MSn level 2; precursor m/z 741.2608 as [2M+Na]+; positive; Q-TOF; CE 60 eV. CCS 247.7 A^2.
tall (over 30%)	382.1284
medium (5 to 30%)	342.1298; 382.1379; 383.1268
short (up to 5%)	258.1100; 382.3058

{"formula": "C19H21NO6", "precursor_ion": "C38H42N2NaO12+", "smiles": "Cc1oc(CNC(=O)CCc2ccc3c(c2)OCCCO3)cc1C(=O)O"}
